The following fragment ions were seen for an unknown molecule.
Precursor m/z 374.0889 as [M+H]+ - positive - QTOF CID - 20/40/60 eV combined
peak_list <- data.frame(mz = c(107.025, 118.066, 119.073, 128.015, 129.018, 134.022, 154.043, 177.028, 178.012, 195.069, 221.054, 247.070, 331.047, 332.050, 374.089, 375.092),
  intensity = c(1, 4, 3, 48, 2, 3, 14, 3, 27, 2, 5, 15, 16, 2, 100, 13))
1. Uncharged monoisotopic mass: 373.0805
2. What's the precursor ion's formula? C16H16ClF3N3O2+
3. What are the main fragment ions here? 331.047 C14H11ClF3N2O2+, 178.012 C6H3F3NO2+, 134.022 C5H3F3N+, 119.073 C8H9N+
4. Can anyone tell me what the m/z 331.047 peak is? C14H11ClF3N2O2+
5. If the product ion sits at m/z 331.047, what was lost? C2H5N
6. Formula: C16H15ClF3N3O2
7. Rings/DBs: 9
8. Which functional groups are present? amide, aniline nitrogen, benzene ring, piperazine, trifluoromethyl, aryl chloride
9. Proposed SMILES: c1(C(F)(F)F)onc(C)c1C(=O)N1CCN(c2cccc(Cl)c2)CC1
